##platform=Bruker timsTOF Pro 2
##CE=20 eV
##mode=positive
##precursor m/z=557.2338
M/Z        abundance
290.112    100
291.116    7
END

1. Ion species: [2M+Na]+
2. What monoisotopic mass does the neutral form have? 267.1219
3. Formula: C12H17N3O4
4. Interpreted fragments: 290.112 C12H17N3NaO4+
